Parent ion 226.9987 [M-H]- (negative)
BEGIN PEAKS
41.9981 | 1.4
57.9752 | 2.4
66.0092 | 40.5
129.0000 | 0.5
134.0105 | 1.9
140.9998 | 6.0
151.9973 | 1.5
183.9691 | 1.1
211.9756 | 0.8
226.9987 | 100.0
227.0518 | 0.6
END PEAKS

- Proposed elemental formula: C5H4N6O3S
- Compound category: Aryl thioethers
- What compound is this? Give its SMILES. CSc1nc2nnc([N+](=O)[O-])c(=O)n2[nH]1
- Can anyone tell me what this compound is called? Riamilovir
- Instrument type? Orbitrap ID-X
- Collision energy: NCE 20%
